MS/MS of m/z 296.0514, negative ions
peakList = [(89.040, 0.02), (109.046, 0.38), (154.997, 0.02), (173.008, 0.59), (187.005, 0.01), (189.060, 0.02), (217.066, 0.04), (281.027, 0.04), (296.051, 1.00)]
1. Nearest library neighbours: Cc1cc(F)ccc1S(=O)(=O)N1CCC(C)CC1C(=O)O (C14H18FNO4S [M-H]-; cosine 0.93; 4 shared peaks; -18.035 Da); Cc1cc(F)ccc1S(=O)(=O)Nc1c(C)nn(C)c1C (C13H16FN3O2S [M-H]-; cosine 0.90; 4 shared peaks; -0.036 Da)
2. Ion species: [M-H]-
3. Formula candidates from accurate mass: C12H9F6NO (-0.5 ppm), C12H12FN3O3S (+1.1 ppm), C7H13ClFN7OS (+4.0 ppm); 54 CHNOPSFCl formulas within 10 ppm
4. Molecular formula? C12H12FN3O3S
5. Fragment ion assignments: 281.027 C11H8FN3O3S-; 173.008 C7H6FO2S-; 109.046 C7H6F-
6. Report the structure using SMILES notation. COc1ccc(NS(=O)(=O)c2ccc(F)cc2C)nn1
7. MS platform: Bruker timsTOF Pro 2
8. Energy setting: stepped 20/40/60 eV
9. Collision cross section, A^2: 162.6
